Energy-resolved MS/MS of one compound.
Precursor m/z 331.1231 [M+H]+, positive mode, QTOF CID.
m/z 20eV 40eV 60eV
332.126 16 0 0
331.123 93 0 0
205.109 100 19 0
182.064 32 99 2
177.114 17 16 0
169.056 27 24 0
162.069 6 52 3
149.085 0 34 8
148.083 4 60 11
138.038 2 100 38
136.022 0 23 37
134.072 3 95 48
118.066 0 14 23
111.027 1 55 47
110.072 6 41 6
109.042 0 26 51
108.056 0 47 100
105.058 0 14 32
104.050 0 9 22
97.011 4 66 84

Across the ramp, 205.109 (C10H13N4O+) is the base peak at the low end and 108.056 (C5H6N3+) at the high end.
formula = C16H18N4O2S
smiles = Cn1cc(-c2cc(CN3CCOC(c4cccs4)C3)on2)cn1
name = 4-{[3-(1-methyl-1H-pyrazol-4-yl)-1,2-oxazol-5-yl]methyl}-2-(thiophen-2-yl)morpholine
